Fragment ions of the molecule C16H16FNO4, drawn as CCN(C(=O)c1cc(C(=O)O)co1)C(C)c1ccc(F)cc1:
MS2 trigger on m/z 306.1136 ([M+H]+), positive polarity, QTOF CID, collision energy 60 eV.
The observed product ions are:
>30%: 77.0398,103.0547 [C8H7+],139.0045 [C6H3O4+] | 5-30%: 120.9934,121.0453 [C8H6F+],123.0605 [C8H8F+] | <5%: 92.9967 [C5HO2+],97.0461 [C6H6F+]
